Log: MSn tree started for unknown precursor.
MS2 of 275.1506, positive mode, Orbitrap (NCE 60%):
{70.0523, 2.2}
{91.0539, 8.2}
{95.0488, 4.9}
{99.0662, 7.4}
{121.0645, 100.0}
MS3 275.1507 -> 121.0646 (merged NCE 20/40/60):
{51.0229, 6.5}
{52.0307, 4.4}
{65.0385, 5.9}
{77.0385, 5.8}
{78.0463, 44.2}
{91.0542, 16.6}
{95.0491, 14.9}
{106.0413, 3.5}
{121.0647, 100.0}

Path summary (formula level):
C14H19N4O2+ -(C6H10N4O)-> C8H9O+
1. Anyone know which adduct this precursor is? [M+H]+
2. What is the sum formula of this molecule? C14H18N4O2
3. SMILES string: COc1ccc(CC(C)C(=O)Nc2cn(C)nn2)cc1
